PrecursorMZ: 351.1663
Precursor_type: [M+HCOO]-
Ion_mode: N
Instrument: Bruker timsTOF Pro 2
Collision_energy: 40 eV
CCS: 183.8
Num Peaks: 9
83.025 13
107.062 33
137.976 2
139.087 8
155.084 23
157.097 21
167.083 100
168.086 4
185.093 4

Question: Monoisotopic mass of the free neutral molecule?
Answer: 306.1692
Question: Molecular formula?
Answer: C15H22N4O3
Question: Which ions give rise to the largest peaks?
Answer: 167.083 C8H11N2O2-; 157.097 C7H13N2O2-; 155.084 C7H11N2O2-; 107.062 C6H7N2-; 83.025 C3H3N2O-
Question: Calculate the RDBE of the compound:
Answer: 7
Question: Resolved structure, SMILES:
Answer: Cc1nccnc1CCNC(=O)CN1CCCCC(O)C1=O
Question: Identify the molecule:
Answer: 2-(3-hydroxy-2-oxoazepan-1-yl)-N-[2-(3-methylpyrazin-2-yl)ethyl]acetamide
